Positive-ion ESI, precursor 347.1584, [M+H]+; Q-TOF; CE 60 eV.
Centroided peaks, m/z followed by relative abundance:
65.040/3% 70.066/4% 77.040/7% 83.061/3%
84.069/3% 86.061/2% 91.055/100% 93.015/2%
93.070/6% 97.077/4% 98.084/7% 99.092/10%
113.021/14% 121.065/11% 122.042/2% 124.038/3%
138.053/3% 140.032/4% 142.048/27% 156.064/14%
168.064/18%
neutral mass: 346.1504
precursor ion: C16H22F3N2O3+
fragments: 168.064 C6H9F3NO+, 142.048 C4H7F3NO+, 91.055 C7H7+
formula: C16H21F3N2O3
rdbe: 6
groups: amide, alcohol, tertiary amine, benzene ring, piperazine, trifluoromethyl
smiles: Cc1ccccc1OCC(=O)N1CCN(CC(O)C(F)(F)F)CC1
